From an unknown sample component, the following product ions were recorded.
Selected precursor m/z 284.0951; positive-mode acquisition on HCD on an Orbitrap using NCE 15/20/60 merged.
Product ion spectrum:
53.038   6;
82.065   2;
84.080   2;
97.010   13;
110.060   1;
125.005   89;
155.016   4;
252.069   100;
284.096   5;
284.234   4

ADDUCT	[M+H]+
NEUTRAL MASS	283.0878
DIAGNOSTIC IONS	84.080 = tetrahydropyridinium (piperidine type)
FORMULA	C13H17NO4S
RDBE	6
SMILES	COCc1ccsc1C(=O)N1CCCC(C(=O)O)C1
